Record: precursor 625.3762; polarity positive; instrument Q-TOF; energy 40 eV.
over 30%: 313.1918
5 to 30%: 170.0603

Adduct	[2M+H]+
Neutral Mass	312.1838
Precursor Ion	C38H49N4O4+
Fragments	313.1918 C19H25N2O2+, 170.0603 C11H8NO+
Formula	C19H24N2O2
Rdbe	9
Groups	amide; alcohol; nitrile; benzene ring; pyrrolidine
Smiles	CC(C)C1(CO)CCN(C(=O)c2ccc(C3(C#N)CC3)cc2)C1
Name	1-{4-[3-(hydroxymethyl)-3-(propan-2-yl)pyrrolidine-1-carbonyl]phenyl}cyclopropane-1-carbonitrile
